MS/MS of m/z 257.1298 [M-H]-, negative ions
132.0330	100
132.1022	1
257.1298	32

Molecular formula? C15H18N2O2. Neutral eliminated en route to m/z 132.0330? C8H13O. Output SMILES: Oc1ccc(-c2noc(CCC3CCCC3)n2)cc1. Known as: 4-[5-(2-cyclopentylethyl)-1,2,4-oxadiazol-3-yl]phenol. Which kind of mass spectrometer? Bruker timsTOF Pro 2. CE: 20 eV. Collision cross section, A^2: 174.3.
